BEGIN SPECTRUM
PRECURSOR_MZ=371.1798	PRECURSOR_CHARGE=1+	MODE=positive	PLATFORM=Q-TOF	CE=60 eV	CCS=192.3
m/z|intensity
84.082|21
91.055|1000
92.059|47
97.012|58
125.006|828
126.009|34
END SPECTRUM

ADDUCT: [M+H]+
CANDIDATE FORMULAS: C10H23FN8O6 (+0.2 ppm), C21H26N2O2S (+2.8 ppm), C16H32FO4PS (-4.8 ppm), C14H27FN2O8 (-7.1 ppm), C10H23F5N6O3 (-7.2 ppm); 74 CHNOPSFCl formulas within 10 ppm
FORMULA: C21H26N2O2S
FRAGMENTS: 125.006 C6H5OS+; 97.012 C5H5S+; 91.055 C7H7+
SMILES: CCC(C(=O)N1CCC(NC(=O)c2ccc(C)s2)CC1)c1ccccc1
